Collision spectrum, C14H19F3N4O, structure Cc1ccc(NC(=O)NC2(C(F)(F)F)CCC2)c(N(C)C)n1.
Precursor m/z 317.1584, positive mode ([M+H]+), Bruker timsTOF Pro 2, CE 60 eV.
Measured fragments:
Peak m/z	I(rel)	Annotation
178.097	9	C9H12N3O+
163.075	35
152.119	9	C8H14N3+
137.095	65
136.087	31	C7H10N3+
135.056	65	C7H7N2O+
134.072	38	C7H8N3+
134.047	19	C7H6N2O+
122.084	7	C7H10N2+
109.076	100	C6H9N2+
108.068	51	C6H8N2+
107.060	20	C6H7N2+
105.045	9	C6H5N2+
103.036	11	C5H5F2+
95.061	8	C5H7N2+
93.057	29
83.029	14	C5H4F+
81.057	11
80.049	17	C5H6N+
77.020	10	C3H3F2+
